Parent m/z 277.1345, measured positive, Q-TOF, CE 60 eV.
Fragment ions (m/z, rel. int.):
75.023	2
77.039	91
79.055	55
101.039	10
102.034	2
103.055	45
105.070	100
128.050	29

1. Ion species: [M+H]+
2. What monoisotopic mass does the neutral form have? 276.1274
3. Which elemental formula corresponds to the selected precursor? C15H18FN2O2+
4. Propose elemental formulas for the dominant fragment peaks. 128.050 C9H6N+; 79.055 C6H7+; 77.039 C6H5+
5. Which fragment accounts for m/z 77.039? C6H5+
6. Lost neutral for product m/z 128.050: C6H12FNO2
7. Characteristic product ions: 77.039 = phenyl
8. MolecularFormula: C15H17FN2O2
9. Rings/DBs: 8
10. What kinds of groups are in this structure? amide; secondary amine; benzene ring; furan; aryl fluoride
11. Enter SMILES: Cc1ccoc1C(C)NC(C(N)=O)c1ccc(F)cc1
12. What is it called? 2-(4-fluorophenyl)-2-{[1-(3-methylfuran-2-yl)ethyl]amino}acetamide
